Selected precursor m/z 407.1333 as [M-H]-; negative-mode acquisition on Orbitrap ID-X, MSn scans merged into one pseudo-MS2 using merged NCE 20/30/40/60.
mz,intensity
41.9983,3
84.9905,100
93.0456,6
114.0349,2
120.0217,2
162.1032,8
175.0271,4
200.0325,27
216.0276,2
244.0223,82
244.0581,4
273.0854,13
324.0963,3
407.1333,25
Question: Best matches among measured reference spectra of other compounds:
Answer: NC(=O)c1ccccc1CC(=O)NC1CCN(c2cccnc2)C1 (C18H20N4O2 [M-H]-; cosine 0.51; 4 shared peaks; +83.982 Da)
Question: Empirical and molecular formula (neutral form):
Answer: C19H19F3N4O3
Question: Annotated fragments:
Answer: 273.0854 C12H12F3N2O2-, 244.0223 C10H5F3NO3-, 200.0325 C9H5F3NO-, 162.1032 C9H12N3-, 93.0456 C5H5N2-, 84.9905 CF3O-, 41.9983 CNO-
Question: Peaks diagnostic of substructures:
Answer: 41.9983 = cyanate
Question: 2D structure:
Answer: O=C(NCC(=O)N1CCN(c2ccccn2)CC1)c1ccc(OC(F)(F)F)cc1
Question: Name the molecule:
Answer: N-{2-OXO-2-[4-(PYRIDIN-2-YL)PIPERAZIN-1-YL]ETHYL}-4-(TRIFLUOROMETHOXY)BENZAMIDE
